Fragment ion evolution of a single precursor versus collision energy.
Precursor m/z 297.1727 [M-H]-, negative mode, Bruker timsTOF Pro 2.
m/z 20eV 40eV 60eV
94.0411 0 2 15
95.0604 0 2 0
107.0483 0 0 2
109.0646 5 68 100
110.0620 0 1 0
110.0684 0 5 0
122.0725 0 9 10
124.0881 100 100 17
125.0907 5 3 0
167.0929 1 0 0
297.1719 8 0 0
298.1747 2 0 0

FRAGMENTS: 124.0881 C6H10N3-; 122.0725 C6H8N3-; 94.0411 C4H4N3-
FORMULA: C17H22N4O
SMILES: C(C)c1cc(NC(=O)NC2(C)Cc3ccccc3C2)n(C)n1
